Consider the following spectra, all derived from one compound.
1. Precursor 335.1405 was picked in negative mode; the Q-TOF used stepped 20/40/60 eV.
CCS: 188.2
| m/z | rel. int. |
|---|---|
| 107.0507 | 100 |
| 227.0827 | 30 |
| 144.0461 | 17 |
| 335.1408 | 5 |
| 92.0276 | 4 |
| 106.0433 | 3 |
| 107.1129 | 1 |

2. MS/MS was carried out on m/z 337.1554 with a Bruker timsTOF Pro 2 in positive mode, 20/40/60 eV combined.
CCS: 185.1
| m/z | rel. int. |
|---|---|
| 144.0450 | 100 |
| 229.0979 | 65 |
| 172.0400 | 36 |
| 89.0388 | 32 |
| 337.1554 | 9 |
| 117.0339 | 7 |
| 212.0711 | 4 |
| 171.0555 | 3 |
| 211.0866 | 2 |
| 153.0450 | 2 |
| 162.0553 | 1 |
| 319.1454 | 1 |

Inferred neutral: 336.1478 from 335.1405 as [M-H]-; 336.1481 from 337.1554 as [M+H]+
1. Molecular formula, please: C20H20N2O3
2. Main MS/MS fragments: from the [M-H]- precursor, 227.0827 C13H11N2O2-, 144.0461 C9H6NO-, 107.0507 C7H7O-, 106.0433 C7H6O-, 92.0276 C6H4O-
3. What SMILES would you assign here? Cc1cccc(OC(C)CNC(=O)c2cc3ccccc3c(=O)[nH]2)c1
